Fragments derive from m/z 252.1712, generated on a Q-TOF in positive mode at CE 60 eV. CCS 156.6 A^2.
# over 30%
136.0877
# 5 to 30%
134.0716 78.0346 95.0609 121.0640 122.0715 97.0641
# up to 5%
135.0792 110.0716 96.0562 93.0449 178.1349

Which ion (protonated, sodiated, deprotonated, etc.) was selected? [M+H]+. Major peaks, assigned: 136.0877 C7H10N3+; 134.0716 C7H8N3+; 122.0715 C6H8N3+. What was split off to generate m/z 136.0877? C6H12O2. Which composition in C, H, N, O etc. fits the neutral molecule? C13H21N3O2. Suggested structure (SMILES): COC(=O)C1CCc2nnc(CC(C)(C)C)n2C1. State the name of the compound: methyl 3-(2,2-dimethylpropyl)-5H,6H,7H,8H-[1,2,4]triazolo[4,3-a]pyridine-6-carboxylate.
